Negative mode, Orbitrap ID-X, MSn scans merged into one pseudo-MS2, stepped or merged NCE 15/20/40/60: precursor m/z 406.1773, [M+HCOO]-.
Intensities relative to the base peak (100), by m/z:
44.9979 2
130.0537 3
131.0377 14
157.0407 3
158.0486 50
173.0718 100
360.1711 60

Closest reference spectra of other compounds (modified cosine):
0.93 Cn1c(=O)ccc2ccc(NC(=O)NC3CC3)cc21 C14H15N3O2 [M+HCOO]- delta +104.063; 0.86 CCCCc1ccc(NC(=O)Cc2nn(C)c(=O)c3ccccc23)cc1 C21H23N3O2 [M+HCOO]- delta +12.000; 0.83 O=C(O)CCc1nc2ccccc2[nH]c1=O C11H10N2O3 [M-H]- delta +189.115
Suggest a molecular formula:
C22H23N3O2
Product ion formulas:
360.1711 C22H22N3O2-; 173.0718 C10H9N2O-; 158.0486 C9H6N2O-; 157.0407 C9H5N2O-
Structure, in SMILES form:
Cn1c(=O)ccc2ccc(NC(=O)NC3(C)CCCc4ccccc43)cc21
